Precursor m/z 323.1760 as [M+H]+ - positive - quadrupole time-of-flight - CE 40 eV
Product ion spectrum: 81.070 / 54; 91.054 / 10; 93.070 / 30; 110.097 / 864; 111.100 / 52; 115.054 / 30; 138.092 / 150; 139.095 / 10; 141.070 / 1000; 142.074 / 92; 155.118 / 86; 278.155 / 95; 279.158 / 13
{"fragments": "278.155 C19H20NO+; 155.118 C8H15N2O+; 141.070 C11H9+; 138.092 C8H12NO+; 110.097 C7H12N+; 81.070 C6H9+", "neutral_losses": "CH3NO (formamide (or NH3 + CO)) to 278.155", "formula": "C20H22N2O2", "rdbe": "11", "smiles": "NC(=O)C12CCCC1CN(C(=O)Cc1cccc3ccccc13)C2"}
